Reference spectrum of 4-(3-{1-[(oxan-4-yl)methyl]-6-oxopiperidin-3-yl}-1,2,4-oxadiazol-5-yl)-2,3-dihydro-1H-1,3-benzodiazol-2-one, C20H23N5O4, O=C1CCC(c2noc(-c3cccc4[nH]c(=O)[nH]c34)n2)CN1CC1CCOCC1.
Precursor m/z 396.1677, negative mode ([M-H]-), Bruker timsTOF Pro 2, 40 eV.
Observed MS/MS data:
200.034 100
353.163 19
212.083 18
157.028 18
396.169 17
174.031 15
255.089 12
227.058 9
158.035 6
254.080 5
132.033 5
225.041 4
CCS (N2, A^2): 196.7
